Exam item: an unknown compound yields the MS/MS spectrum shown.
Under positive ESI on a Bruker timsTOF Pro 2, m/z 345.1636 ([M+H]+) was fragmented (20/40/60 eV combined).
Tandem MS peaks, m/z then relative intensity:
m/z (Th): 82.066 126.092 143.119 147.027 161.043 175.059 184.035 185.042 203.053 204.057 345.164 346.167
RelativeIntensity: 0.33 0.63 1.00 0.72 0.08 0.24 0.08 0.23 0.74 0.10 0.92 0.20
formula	C19H24N2O2S
smiles	NC(=O)CC1CCN(C(=O)CCCc2csc3ccccc23)CC1
